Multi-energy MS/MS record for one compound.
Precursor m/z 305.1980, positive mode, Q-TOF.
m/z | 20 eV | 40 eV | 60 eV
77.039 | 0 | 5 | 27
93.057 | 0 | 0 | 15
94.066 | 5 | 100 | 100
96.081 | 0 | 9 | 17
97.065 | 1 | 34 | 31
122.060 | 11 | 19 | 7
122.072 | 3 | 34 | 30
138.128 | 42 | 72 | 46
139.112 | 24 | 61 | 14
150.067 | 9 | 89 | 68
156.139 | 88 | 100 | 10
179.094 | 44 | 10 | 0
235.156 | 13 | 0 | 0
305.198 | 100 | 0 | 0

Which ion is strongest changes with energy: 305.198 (C16H25N4O2+) at the low end, 94.066 (C6H8N+) at the high end.
ADDUCT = [M+H]+
FRAGMENTS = 235.156 C12H19N4O+; 179.094 C8H11N4O+; 156.139 C9H18NO+; 150.067 C7H8N3O+; 139.112 C9H15O+; 138.128 C9H16N+; 122.072 C6H8N3+; 122.060 C7H8NO+
FORMULA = C16H24N4O2
SMILES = O1CCCC1C1N(C(=O)C2CCCc3[nH]nnc32)CC1(C)C
